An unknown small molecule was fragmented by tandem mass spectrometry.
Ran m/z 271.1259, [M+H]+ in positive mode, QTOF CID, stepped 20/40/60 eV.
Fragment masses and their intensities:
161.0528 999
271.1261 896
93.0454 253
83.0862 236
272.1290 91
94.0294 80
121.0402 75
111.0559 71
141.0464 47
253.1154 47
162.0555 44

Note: [M+H]+ assumed; M = 271.1259 - 1.0073 = 270.1186 Da.
Mass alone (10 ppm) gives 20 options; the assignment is C13H16F2N2O2, error +2.4 ppm, RDBE 6.
Diagnostic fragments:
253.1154 C13H15F2N2O+, loss of water (H2O)
161.0528 C6H7F2N2O+, loss of C7H10O
141.0464 C6H6FN2O+, loss of C7H11FO
121.0402 C6H5N2O+, loss of C7H12F2O
83.0862 C6H11+, loss of C7H6F2N2O2
Portions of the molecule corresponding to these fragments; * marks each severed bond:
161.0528 *Nc1ncccc1OC(F)F
121.0402 *C(=O)Nc1ncccc1*
83.0862 *C1CCCCC1
Everything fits O=C(Nc1ncccc1OC(F)F)C1CCCCC1, a C13H16F2N2O2 molecule.
